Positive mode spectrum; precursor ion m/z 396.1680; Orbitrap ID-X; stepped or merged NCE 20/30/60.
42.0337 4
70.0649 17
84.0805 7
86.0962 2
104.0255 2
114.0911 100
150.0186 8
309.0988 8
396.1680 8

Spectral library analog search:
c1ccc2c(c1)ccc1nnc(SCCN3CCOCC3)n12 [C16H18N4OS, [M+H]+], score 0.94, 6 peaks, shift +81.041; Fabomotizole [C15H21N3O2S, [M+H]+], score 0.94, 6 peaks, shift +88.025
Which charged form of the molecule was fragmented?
[M+H]+
Which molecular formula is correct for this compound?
C20H21N5O4
Which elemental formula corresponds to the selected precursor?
C20H22N5O4+
Which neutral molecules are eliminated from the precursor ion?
C4H9NO (morpholine) to 309.0988
Rings/DBs:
13
Structure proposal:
O=C(Nc1nc2ccccc2n1CCN1CCOCC1)c1cccc([N+](=O)[O-])c1
What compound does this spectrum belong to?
IRAK-1-4 Inhibitor I
